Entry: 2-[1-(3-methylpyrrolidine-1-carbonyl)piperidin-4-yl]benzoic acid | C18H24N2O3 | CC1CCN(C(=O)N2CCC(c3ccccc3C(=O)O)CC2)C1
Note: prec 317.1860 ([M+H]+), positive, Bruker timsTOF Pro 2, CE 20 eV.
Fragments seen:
+++ (> 30 %): 112.0762 [C6H10NO+],188.1078 [C12H14NO+],232.0975 [C13H14NO3+],317.1866 [C18H25N2O3+] | ++ (5–30 %): 143.0863 [C11H11+],171.0811 [C12H11O+],214.0873 [C13H12NO2+] | + (≤ 5 %): 189.0920 [C12H13O2+]
Collision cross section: 175.6
